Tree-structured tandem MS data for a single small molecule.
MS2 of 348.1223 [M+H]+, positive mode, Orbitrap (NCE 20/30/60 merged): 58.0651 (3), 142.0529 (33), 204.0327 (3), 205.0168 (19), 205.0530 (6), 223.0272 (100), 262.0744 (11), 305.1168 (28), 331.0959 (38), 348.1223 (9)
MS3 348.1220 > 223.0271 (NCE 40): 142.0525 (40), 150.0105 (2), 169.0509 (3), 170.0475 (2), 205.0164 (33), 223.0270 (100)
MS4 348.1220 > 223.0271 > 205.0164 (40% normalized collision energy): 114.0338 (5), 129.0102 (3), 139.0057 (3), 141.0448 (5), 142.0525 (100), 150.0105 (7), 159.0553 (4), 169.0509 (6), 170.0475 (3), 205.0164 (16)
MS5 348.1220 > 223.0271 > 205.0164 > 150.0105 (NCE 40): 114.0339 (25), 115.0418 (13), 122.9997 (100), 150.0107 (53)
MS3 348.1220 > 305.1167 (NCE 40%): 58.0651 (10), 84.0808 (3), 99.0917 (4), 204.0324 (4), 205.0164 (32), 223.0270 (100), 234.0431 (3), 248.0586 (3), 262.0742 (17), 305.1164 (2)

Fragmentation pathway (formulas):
C16H19ClN5O2+ -(CHNO)-> C15H18ClN4O+
Formula: C16H18ClN5O2
Smiles: NC(=O)N1CCCN(C(=O)c2ccn(-c3ccc(Cl)cc3)n2)CC1
